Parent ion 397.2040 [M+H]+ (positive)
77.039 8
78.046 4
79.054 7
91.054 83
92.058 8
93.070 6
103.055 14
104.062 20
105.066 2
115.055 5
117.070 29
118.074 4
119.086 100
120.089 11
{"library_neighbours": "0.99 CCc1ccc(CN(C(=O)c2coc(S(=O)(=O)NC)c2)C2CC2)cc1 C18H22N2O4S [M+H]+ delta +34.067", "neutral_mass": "396.1962", "formula": "C22H25FN4O2", "fragments": "119.086 C9H11+, 117.070 C9H9+, 103.055 C8H7+, 91.054 C7H7+, 77.039 C6H5+", "name": "1-[(4-ethylphenyl)methyl]-N-[2-(4-fluoro-3-methoxyphenyl)ethyl]-5-methyl-1H-1,2,3-triazole-4-carboxamide", "smiles": "CCc1ccc(Cn2nnc(C(=O)NCCc3ccc(F)c(OC)c3)c2C)cc1", "instrument": "Bruker timsTOF Pro 2", "collision_energy": "60 eV", "ccs": "195.7"}
